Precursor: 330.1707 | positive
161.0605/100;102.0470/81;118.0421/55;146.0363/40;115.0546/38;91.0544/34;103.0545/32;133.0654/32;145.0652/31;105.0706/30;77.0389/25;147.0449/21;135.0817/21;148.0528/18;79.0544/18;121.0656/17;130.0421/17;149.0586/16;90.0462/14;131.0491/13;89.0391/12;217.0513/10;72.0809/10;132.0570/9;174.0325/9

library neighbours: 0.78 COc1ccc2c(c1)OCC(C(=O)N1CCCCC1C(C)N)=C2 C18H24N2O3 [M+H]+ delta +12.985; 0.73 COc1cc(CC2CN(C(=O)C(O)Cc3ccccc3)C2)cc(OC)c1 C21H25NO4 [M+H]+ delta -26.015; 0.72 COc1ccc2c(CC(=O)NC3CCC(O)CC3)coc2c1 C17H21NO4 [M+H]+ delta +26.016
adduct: [M+H]+
formula: C19H23NO4
fragments: 161.0605 C10H9O2+, 118.0421 C8H6O+, 102.0470 C8H6+
diagnostic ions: 77.0389 = phenyl
smiles: CCCN(CC1CC1)C(=O)Cc1cc(=O)oc2cc(OC)ccc12
instrument: Bruker timsTOF Pro 2
collision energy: 60 eV
ccs: 183.4
